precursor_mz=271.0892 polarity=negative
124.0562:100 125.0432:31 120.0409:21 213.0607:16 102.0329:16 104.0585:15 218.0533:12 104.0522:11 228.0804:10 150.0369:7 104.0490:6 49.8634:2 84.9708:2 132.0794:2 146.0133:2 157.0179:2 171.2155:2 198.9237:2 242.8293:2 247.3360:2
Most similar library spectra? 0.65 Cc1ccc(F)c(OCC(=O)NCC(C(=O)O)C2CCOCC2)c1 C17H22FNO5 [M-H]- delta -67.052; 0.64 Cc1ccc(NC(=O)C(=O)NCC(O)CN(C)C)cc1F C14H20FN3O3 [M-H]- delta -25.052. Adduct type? [M-H]-. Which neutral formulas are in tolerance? C15H13FN2O2 (+1.4 ppm), C12H14F2N2O3 (-2.8 ppm), C15H16N2OS (-6.8 ppm), C10H22ClO4P (+7.5 ppm); 30 CHNOPSFCl formulas within 10 ppm. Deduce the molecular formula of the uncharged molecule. C15H13FN2O2. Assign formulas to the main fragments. 213.0607 C13H8FNO-, 150.0369 C8H5FNO-, 124.0562 C7H7FN-. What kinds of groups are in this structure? amide; benzene ring; aryl fluoride. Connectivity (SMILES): N(C(=O)c1cccc(C(N)=O)c1)c1ccc(C)c(F)c1. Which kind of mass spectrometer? Bruker timsTOF Pro 2. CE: 60 eV. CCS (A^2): 165.0.
